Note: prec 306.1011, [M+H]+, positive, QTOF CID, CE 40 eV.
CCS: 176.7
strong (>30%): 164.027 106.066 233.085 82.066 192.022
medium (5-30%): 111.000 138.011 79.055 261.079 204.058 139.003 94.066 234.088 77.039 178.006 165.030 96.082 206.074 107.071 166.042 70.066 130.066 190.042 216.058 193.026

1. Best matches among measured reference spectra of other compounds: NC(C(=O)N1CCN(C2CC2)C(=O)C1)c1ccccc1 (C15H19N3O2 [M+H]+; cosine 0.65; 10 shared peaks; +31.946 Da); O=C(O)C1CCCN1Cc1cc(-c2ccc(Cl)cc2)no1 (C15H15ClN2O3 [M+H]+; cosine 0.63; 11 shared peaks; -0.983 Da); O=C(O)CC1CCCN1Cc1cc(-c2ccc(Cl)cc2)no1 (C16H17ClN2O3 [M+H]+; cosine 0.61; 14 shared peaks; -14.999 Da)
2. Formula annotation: C15H16ClN3O2
3. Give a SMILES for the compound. NC(=O)C1CCCN1Cc1cc(-c2ccc(Cl)cc2)no1
